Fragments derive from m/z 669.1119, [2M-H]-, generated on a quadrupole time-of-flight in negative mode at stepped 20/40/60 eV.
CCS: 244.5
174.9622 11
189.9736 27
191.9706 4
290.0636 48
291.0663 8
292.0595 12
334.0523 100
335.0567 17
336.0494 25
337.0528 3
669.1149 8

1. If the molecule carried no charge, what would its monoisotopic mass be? 335.0594
2. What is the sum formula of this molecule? C13H18ClNO5S
3. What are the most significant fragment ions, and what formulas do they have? 334.0523 C13H17ClNO5S-, 189.9736 C6H5ClNO2S-, 174.9622 C6H4ClO2S-
4. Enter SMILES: CC(C)C(C)(O)CNS(=O)(=O)c1cc(Cl)cc(C(=O)O)c1
